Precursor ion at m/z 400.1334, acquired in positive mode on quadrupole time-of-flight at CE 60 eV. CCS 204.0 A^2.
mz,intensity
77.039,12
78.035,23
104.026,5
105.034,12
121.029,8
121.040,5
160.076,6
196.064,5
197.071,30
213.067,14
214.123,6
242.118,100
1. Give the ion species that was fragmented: [M+H]+
2. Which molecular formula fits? C20H21N3O4S
3. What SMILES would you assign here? c1(NC(=O)c2ccc(S(=O)(=O)N3CC4CC5CC4C3C5O)cc2)ccccn1
